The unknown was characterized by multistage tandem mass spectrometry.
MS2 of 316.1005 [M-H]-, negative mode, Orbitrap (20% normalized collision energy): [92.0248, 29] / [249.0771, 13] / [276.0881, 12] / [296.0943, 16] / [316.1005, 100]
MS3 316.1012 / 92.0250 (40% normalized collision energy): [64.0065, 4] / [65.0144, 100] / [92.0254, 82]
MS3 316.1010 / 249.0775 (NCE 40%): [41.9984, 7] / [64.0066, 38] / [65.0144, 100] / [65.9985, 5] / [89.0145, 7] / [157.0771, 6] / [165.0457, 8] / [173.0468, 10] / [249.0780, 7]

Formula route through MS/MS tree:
C15H12F2N5O-, minus C11H10F2N2O gives C4H2N3-
C15H12F2N5O-, minus CH3F2N gives C14H9N4O-
Q: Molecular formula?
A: C15H13F2N5O
Q: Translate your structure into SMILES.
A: Cc1nn(-c2ccccc2)cc1C(=O)Nc1cnn(C(F)F)c1
Q: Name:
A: N-[1-(difluoromethyl)-1H-pyrazol-4-yl]-3-methyl-1-phenyl-1H-pyrazole-4-carboxamide
